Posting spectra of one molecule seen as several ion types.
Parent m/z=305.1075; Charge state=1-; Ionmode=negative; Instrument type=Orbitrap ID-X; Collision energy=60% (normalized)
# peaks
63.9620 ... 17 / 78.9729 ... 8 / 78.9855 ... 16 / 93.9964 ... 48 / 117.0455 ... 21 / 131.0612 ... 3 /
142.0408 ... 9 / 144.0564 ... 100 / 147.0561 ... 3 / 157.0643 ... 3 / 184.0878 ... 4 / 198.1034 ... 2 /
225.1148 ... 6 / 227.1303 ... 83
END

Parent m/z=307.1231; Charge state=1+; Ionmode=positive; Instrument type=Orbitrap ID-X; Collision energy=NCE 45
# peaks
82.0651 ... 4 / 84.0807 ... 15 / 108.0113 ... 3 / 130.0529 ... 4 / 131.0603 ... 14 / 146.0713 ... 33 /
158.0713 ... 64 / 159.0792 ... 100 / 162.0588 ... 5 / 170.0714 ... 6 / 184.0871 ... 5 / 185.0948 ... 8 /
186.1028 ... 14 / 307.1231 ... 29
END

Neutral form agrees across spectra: 306.1148 from 305.1075 as [M-H]-, 306.1158 from 307.1231 as [M+H]+.
1. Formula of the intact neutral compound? C14H18N4O2S
2. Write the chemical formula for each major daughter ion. from the [M-H]- precursor, 227.1303 C13H15N4-, 144.0564 C8H6N3-, 93.9964 CH4NO2S-, 78.9855 CH3O2S-, 63.9620 O2S-
3. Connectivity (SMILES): CS(=O)(=O)N1CCC(CNc2ncnc3ccccc23)C1
